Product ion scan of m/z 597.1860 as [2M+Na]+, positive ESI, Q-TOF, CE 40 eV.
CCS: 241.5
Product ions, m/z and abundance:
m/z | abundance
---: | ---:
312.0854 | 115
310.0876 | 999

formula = C16H17NO2S
